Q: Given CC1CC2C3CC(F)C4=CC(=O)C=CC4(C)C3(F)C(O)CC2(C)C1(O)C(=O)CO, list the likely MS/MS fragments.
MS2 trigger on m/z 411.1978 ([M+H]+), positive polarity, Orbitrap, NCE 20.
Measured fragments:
(253.1228 1.00),(121.0646 0.82),(135.0803 0.80),(277.1600 0.74),(235.1125 0.66),(279.1380 0.40),(125.0595 0.39),(295.1707 0.35),(171.0801 0.34),(275.1441 0.32),(159.0806 0.30),(161.0960 0.28)
